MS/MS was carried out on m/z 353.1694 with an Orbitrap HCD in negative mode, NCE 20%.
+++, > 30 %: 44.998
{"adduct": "[M+HCOO]-", "candidate_formulas": "C14H23F3N2O2 (+0.1 ppm), C19H26ClF (+1.6 ppm), C17H25FN2S (-3.4 ppm); 10 CHNOPSFCl formulas within 5 ppm", "formula": "C14H23F3N2O2", "groups": "urea, trifluoromethyl", "smiles": "O=C(NCC1CCCC(C(F)(F)F)C1)NCC1CCCO1"}
